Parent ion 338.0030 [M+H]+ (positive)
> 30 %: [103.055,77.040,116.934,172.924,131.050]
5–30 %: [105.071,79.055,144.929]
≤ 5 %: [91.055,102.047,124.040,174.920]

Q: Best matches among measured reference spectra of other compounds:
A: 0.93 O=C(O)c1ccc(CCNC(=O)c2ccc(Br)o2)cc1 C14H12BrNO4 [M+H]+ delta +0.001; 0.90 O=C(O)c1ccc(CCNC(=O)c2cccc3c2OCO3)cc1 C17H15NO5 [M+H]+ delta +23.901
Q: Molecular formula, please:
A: C14H12BrNO4
Q: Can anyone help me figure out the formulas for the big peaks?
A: 172.924 C5H2BrO2+, 131.050 C9H7O+, 116.934 C3H2Br+, 103.055 C8H7+, 77.040 C6H5+
Q: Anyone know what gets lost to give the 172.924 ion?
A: C9H11NO2
Q: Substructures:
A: carboxylic acid; amide; benzene ring; furan; aryl bromide
Q: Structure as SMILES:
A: O=C(O)c1ccc(CCNC(=O)c2coc(Br)c2)cc1
Q: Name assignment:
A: 4-{2-[(5-bromofuran-3-yl)formamido]ethyl}benzoic acid
Q: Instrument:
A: Bruker timsTOF Pro 2
Q: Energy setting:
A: 60 eV
Q: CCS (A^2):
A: 170.5
